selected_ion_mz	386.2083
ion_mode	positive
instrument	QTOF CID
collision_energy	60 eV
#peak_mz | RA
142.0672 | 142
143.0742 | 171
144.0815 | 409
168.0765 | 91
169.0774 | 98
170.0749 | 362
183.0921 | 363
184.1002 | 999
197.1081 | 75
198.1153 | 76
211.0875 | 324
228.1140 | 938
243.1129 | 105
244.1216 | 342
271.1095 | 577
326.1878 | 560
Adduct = [M+H]+
Formula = C21H27N3O4
Smiles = Cc1nn(-c2ccc(C(=O)NC(C)C3CCOC3)cc2)c(C)c1CCC(=O)O
